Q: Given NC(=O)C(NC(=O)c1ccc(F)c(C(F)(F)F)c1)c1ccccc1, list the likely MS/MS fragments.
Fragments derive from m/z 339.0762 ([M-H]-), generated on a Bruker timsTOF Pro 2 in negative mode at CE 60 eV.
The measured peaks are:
77.0392 -> 72
92.9959 -> 707
123.0061 -> 72
143.0118 -> 792
163.0168 -> 1000
198.0322 -> 62
CCS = 183.0
